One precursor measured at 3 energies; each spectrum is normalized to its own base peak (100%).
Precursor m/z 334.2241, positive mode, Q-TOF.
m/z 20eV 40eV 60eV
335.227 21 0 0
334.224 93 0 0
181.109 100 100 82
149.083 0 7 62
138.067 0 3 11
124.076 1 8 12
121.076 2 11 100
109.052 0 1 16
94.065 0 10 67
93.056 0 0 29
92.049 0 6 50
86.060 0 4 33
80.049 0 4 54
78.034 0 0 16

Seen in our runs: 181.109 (C8H13N4O+) tops the low-energy scan, 121.076 (C7H9N2+) tops the high-energy scan.
1. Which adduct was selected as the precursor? [M+H]+
2. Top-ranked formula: C17H27N5O2
3. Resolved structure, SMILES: COC1CN(CC(=O)N(C2CCCC2)C2CC2)CC1c1c[nH]nn1
4. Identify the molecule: N-cyclopentyl-N-cyclopropyl-2-[(3S,4S)-3-methoxy-4-(1H-1,2,3-triazol-4-yl)pyrrolidin-1-yl]acetamide
